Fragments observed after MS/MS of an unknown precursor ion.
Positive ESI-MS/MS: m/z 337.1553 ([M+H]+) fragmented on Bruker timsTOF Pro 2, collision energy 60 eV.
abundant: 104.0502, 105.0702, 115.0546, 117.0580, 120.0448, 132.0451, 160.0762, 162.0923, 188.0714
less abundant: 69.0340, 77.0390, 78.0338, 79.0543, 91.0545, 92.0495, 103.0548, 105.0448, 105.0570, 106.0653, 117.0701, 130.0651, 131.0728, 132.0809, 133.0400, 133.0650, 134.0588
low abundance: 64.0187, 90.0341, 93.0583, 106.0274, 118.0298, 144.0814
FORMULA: C20H20N2O3
SMILES: O=C(NC1c2ccccc2CC1O)c1ccc(N2CCCC2=O)cc1
NAME: N-[(1S,2R)-2-hydroxy-2,3-dihydro-1H-inden-1-yl]-4-(2-oxopyrrolidin-1-yl)benzamide
